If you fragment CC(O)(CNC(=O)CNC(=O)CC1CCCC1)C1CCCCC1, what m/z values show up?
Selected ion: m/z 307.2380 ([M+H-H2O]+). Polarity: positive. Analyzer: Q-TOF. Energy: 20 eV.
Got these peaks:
peak_mz|Intensity [%]
168.1031|100
140.1445|84
307.2383|53
197.1657|53
123.1178|23
185.1291|19
140.1079|16
81.0705|8
111.0812|6
289.2292|3
75.0560|2
Collision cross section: 184.1
